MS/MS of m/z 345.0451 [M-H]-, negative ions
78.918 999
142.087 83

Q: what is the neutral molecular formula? C13H19BrN2O4
Elemental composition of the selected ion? C13H18BrN2O4-
From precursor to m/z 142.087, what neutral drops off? C6H6BrNO2
Detected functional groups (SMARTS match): amide; alcohol; tertiary amine; morpholine; furan; aryl bromide
Structure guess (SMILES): CC1COCC(CO)(CNC(=O)c2ccoc2Br)N1C
Instrument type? Bruker timsTOF Pro 2
Energy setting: 40 eV
Collision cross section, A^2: 178.5
